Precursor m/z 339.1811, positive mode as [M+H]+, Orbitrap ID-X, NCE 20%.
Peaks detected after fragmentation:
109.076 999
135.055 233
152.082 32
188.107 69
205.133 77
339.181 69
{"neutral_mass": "338.1743", "precursor_ion": "C19H23N4O2+", "fragments": "205.133 C12H17N2O+; 135.055 C7H7N2O+; 109.076 C6H9N2+", "formula": "C19H22N4O2", "groups": "lactam, urea, benzene ring, pyridine", "smiles": "Cc1ccc(N2CC(NC(=O)NCc3ccccn3)CC2=O)cc1C"}
